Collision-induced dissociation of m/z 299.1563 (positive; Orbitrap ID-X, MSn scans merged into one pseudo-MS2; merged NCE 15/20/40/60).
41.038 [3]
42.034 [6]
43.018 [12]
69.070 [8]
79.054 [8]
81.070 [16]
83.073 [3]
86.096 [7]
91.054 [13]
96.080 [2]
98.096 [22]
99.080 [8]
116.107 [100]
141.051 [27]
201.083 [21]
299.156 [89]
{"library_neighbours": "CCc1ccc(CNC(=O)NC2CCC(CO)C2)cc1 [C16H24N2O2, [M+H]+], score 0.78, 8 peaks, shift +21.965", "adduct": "[M+H]+", "formula": "C15H20F2N2O2", "precursor_ion": "C15H21F2N2O2+", "fragments": "141.051 C8H7F2+; 116.107 C6H14NO+; 98.096 C6H12N+", "smiles": "N(Cc1ccc(C(F)F)cc1)C(=O)NC1CCOC1(C)C"}
